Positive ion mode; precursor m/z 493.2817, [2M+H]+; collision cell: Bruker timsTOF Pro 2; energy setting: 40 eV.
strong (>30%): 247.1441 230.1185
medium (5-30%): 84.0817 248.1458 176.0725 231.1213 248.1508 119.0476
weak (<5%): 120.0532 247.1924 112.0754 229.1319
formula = C14H18N2O2
smiles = NC1CCN(C(=O)C2Cc3ccccc3O2)CC1
